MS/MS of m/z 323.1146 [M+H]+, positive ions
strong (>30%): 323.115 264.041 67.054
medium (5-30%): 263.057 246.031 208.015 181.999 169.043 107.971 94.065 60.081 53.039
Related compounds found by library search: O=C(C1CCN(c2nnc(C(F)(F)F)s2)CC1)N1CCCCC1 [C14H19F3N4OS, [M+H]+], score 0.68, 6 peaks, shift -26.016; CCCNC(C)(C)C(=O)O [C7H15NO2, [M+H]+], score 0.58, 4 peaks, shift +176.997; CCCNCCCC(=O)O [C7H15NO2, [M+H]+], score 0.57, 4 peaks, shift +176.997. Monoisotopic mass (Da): 322.1075. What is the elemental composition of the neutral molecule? C12H17F3N4OS. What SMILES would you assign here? FC(F)(F)c1nsc(N2CCCC(C(=O)NCCC)C2)n1. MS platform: Orbitrap ID-X, MSn scans merged into one pseudo-MS2. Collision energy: stepped or merged NCE 15/20/30/40/60.
